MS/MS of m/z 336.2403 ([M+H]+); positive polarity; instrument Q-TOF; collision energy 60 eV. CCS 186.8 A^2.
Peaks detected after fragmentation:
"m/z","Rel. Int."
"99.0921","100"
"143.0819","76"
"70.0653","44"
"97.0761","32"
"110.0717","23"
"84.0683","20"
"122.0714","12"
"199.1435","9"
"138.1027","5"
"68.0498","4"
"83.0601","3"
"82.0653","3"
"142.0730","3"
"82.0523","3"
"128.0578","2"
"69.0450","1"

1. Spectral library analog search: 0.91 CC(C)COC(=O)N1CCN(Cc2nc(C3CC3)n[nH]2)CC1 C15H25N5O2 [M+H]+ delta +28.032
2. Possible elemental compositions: C15H34N3O3P (-2.3 ppm), C17H29N5O2 (+2.7 ppm), C22H29N3 (-9.3 ppm); 11 CHNOPSFCl formulas within 10 ppm
3. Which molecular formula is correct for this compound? C17H29N5O2
4. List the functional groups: tertiary amine, carbamate, piperazine
5. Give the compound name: 2-methylpropyl 4-[(5-cyclobutyl-4-methyl-4H-1,2,4-triazol-3-yl)methyl]piperazine-1-carboxylate
6. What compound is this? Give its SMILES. CC(C)COC(=O)N1CCN(Cc2nnc(C3CCC3)n2C)CC1
